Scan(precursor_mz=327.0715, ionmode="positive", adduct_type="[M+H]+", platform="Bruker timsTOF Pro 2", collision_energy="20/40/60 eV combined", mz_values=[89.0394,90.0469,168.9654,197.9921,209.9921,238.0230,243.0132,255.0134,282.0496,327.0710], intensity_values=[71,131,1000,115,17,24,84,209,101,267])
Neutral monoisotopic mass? 326.0630
Annotated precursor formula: C14H20BrN2O2+
Which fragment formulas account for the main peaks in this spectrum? 282.0496 C13H17BrNO+; 255.0134 C10H12BrN2O+; 197.9921 C8H9BrN+; 168.9654 C7H6Br+; 90.0469 C7H6+
Fragment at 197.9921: C8H9BrN+
Which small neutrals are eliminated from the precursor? CH3NO (formamide (or NH3 + CO)) to 282.0496
Deduce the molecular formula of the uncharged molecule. C14H19BrN2O2
Rings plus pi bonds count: 6
Which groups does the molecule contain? amide, tertiary amine, benzene ring, aryl bromide
In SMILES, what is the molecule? NC(=O)CN(Cc1cccc(Br)c1)C1CCOCC1
